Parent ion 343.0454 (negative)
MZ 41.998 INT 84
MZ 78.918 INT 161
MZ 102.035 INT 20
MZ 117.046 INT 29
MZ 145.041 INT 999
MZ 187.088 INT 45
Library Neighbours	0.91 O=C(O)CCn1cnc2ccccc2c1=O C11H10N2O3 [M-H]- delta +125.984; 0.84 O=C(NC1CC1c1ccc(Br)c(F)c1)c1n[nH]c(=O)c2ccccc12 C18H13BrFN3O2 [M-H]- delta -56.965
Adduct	[M-H]-
Formula	C17H17BrN2O
Fragments	145.041 C8H5N2O-; 78.918 Br-; 41.998 CNO-
Diagnostic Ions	78.918 = bromide; 41.998 = cyanate
Smiles	C(C)CN1C(=O)c2ccccc2NC1c1ccc(Br)cc1
Instrument	Orbitrap ID-X, MSn scans merged into one pseudo-MS2
Collision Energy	NCE 20/30/40/60 merged
